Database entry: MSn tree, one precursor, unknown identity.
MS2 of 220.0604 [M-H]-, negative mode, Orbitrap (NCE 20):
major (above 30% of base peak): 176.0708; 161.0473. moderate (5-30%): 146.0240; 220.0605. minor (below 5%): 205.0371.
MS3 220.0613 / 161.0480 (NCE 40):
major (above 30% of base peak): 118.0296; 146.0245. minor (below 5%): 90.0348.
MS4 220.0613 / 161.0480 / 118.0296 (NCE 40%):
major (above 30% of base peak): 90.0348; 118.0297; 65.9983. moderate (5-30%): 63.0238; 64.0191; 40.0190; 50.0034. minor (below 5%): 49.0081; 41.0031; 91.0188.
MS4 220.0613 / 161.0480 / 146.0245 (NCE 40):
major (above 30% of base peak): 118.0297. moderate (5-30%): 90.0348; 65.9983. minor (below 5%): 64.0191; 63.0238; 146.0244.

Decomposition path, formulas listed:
C11H10NO4-, minus C2H3O2 gives C9H7NO2-, minus C2H3O gives C7H4NO-
C11H10NO4-, minus C2H3O2 gives C9H7NO2-, minus CH3 gives C8H4NO2-
- Formula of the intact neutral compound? C11H11NO4
- Molecular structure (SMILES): COc1cc2cc(C(=O)O)[nH]c2cc1OC
